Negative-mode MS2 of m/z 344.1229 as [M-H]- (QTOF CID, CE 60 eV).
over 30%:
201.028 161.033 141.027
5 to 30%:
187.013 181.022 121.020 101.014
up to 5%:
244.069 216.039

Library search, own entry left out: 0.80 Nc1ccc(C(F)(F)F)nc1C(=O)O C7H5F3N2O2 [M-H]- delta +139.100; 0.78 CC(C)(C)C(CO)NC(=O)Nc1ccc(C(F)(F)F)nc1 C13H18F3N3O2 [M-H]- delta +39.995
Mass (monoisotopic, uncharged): 345.1300
Best-fit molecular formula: C15H18F3N3O3
Formula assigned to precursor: C15H17F3N3O3-
Identify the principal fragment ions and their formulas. 201.028 C8H4F3N2O-, 181.022 C8H3F2N2O-, 161.033 C6H4F3N2-, 141.027 C6H3F2N2-, 121.020 C6H2FN2-
SMILES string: COC1CCCCN(CC(=O)Nc2ccc(C(F)(F)F)nc2)C1=O
